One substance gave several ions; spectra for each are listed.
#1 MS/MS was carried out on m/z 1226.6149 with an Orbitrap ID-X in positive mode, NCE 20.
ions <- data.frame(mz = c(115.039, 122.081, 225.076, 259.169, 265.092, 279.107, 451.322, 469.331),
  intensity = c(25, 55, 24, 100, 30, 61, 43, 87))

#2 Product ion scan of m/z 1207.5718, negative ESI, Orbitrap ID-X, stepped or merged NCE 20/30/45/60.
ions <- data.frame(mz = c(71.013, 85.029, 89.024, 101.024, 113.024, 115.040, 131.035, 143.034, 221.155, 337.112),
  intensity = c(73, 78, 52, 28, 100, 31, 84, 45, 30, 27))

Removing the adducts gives 1208.5811 from 1226.6149 as [M+NH4]+, 1208.5791 from 1207.5718 as [M-H]-.
1. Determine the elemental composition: C57H92O27
2. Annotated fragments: from the [M-H]- precursor, 131.035 C5H7O4-; 113.024 C5H5O3-; 89.024 C3H5O3-; 85.029 C4H5O2-; 71.013 C3H3O2-
3. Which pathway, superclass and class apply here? Terpenoids > Triterpenoids > Oleanane triterpenoids
4. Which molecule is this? Butyroside A
5. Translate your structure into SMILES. CC1OC(OC2C(OC(=O)C34CCC(C)(C)CC3C3=CCC5C6(C)CC(O)C(OC7OC(CO)C(O)C(O)C7O)C(C)(CO)C6C(O)CC5(C)C3(C)CC4)OCC(O)C2O)C(O)C(O)C1OC1OCC(O)C(OC2OCC(O)(CO)C2O)C1O
